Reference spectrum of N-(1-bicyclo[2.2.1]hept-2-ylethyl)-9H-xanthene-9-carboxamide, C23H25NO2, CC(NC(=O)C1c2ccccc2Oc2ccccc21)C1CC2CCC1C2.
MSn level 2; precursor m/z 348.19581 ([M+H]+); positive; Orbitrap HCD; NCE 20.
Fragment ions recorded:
>30%:
226.08612 [C14H12NO2+]	348.19531 [C23H26NO2+]
5-30%:
81.06959 [C6H9+]	181.06465 [C13H9O+]
<5%:
123.11659 [C9H15+]
